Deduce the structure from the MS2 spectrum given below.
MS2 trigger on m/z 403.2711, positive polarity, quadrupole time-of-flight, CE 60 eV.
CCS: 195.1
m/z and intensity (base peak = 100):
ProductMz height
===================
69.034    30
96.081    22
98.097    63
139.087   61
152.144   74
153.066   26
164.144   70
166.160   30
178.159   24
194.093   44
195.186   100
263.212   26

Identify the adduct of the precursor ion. [M+H]+. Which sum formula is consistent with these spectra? C22H34N4O3. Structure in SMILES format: Cn1c(CN2CCC(C3CCCCCN3C(=O)C3CC3)CC2)cc(=O)n(C)c1=O.
